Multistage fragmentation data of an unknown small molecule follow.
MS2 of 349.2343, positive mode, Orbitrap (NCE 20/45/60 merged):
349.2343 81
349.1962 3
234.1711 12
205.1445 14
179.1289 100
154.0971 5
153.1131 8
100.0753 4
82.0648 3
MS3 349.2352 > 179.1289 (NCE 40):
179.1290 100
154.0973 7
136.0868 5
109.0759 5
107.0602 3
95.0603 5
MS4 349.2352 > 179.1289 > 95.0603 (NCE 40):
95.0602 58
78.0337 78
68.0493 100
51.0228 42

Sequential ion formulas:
C17H29N6O2+ -(C8H14N2O2)-> C9H15N4+ -(C4H8N2)-> C5H7N2+
{"adduct": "[M+H]+", "formula": "C17H28N6O2", "smiles": "Cc1cc(N(C)C)nc(N2CCN(CC(=O)N3CCOCC3)CC2)n1"}
